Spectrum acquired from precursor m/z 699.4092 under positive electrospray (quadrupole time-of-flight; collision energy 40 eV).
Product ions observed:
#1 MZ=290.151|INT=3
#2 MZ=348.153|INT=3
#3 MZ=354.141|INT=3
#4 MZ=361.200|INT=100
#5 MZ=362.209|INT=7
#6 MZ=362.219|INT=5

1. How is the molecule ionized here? [2M+H]+
2. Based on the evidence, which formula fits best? C18H27N3O4
3. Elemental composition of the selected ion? C36H55N6O8+
4. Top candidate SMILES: Cc1noc(C2CC(O)C(CNC(=O)C3(C4CC4)CCOCC3)C2)n1
